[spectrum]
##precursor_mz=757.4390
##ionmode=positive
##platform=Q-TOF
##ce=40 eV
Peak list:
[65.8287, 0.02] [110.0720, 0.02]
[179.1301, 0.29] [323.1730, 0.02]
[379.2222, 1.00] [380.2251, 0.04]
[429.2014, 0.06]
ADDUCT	[2M+H]+
FORMULA	C21H26N6O
PRECURSOR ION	C42H53N12O2+
FRAGMENTS	379.2222 C21H27N6O+, 179.1301 C9H15N4+
GROUPS	urea; benzene ring; indole; piperidine
SMILES	Cc1cccc2[nH]cc(CCNC(=O)N3CCC(Nc4cccnn4)CC3)c12
